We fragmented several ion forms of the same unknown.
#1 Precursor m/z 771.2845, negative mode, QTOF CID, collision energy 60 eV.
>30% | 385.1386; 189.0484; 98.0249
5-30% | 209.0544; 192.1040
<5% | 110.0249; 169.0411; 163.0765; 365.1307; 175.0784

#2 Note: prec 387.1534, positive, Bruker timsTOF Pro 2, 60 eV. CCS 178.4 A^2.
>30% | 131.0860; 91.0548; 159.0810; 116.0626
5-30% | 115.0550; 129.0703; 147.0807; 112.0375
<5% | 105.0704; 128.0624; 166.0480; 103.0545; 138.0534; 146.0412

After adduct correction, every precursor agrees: 386.1459 from 771.2845 as [2M-H]-; 386.1461 from 387.1534 as [M+H]+.
Predicted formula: C18H21F3N2O4
Give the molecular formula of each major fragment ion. from the [M+H]+ precursor, 159.0810 C11H11O+; 147.0807 C10H11O+; 131.0860 C10H11+; 129.0703 C10H9+; 91.0548 C7H7+
SMILES: Cc1cccc(CC(CNC(=O)C2CC(=O)N(CC(F)(F)F)C2)C(=O)O)c1
